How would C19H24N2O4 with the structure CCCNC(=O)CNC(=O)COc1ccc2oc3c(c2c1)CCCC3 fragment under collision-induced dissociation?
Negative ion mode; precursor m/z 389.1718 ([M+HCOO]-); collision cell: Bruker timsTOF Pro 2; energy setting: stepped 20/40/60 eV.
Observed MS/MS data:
- ≤ 5 %: 113.0727 [C5H9N2O-]; 156.0664 [C7H10NO3-]; 186.0916 [C12H12NO-]; 200.1072 [C13H14NO-]
- 5–30 %: 116.0720; 159.0452 [C10H7O2-]; 226.0869 [C14H12NO2-]; 244.0975 [C14H14NO3-]; 258.1137 [C15H16NO3-]; 285.1597 [C17H21N2O2-]
- > 30 %: 187.0761 [C12H11O2-]; 343.1662 [C19H23N2O4-]
CCS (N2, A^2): 193.0
